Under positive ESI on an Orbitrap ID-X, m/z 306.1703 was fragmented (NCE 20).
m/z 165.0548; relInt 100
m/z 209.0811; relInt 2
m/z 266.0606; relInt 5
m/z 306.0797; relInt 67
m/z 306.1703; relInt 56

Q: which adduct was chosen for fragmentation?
[M+H]+
Candidate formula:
C17H23NO4
Assigned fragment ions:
165.0548 C9H9O3+
